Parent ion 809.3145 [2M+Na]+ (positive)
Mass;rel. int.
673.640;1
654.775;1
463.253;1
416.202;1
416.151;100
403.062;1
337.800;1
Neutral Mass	393.1623
Formula	C21H23N5OS
Precursor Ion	C42H46N10NaO2S2+
Fragments	416.151 C21H23N5NaOS+
Instrument	Bruker timsTOF Pro 2
Collision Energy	40 eV
Ccs	288.9
